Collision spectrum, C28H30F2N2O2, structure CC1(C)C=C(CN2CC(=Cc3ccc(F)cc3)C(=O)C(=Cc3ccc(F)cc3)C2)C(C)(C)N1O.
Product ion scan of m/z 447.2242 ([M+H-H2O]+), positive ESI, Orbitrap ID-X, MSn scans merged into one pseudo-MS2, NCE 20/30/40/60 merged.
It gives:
strong (>30%): 138.1276 [C9H16N+]
medium (5-30%): 96.0807 [C6H10N+] 108.0807 [C7H10N+] 122.0964 [C8H12N+] 123.1042 [C8H13N+] 133.0448 [C9H6F+] 136.1120 [C9H14N+] 161.0397 [C10H6FO+] 324.1196 [C20H16F2NO+]
weak (<5%): 56.0495 [C3H6N+] 79.0542 [C6H7+] 91.0542 [C7H7+] 93.0573 [C6H7N+] 106.0651 [C7H8N+] 107.0729 [C7H9N+] 107.0855 [C8H11+] 109.0447 [C7H6F+] 121.0885 [C8H11N+] 135.0604 [C9H8F+] 147.0604 [C10H8F+]
